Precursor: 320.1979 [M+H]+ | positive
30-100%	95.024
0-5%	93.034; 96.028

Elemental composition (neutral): C17H25N3O3
Peak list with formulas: 95.024 C4H3N2O+
Loss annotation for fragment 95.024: C13H23NO2
Q: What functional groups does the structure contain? ester, amide, methoxy, pyrazole
Suggested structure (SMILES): COC(=O)C1C2CCC(C2)C1NC(=O)c1cnn(C(C)(C)C)c1
MS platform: Bruker timsTOF Pro 2
Energy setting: 60 eV
CCS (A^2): 180.7
